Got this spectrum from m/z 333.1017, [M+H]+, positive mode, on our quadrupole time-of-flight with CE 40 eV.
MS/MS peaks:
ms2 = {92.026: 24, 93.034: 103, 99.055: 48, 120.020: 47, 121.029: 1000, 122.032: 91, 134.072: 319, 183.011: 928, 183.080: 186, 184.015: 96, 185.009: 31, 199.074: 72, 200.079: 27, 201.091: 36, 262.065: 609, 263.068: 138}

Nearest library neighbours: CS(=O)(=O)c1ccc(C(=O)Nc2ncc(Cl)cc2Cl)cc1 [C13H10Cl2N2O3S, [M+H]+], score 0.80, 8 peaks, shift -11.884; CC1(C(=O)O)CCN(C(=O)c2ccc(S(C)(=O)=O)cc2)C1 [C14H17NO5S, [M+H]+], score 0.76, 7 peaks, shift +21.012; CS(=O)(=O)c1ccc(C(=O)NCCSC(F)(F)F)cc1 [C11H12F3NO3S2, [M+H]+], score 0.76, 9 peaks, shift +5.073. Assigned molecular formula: C15H16N4O3S. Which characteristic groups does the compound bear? amide, sulfone, nitrile, benzene ring, pyrazole. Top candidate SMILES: N#CCCn1nc(C)cc1NC(=O)c1ccc(S(C)(=O)=O)cc1.
